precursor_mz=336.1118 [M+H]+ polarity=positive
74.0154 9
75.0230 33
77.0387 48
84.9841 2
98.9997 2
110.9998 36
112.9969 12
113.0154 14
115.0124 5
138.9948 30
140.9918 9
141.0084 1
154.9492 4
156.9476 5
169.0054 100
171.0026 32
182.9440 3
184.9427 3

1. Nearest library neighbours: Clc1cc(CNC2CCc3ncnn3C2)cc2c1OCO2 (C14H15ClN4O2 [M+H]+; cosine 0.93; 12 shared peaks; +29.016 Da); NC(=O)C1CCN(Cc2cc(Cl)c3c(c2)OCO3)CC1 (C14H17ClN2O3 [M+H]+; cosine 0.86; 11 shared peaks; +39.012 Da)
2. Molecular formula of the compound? C16H18ClN3O3
3. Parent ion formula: C16H19ClN3O3+
4. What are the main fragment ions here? 169.0054 C8H6ClO2+; 138.9948 C7H4ClO+; 113.0154 C6H6Cl+; 110.9998 C6H4Cl+; 77.0387 C6H5+; 75.0230 C6H3+; 74.0154 C6H2+
5. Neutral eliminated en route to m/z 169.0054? C8H13N3O
6. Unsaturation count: 9
7. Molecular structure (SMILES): n1c(C)noc1C1CCCN(Cc2cc(Cl)c3c(c2)OCO3)C1
8. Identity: 1-[(7-chloro-1,3-dioxaindan-5-yl)methyl]-3-(3-methyl-1,2,4-oxadiazol-5-yl)piperidine
9. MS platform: Bruker timsTOF Pro 2
10. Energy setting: 60 eV
11. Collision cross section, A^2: 183.1
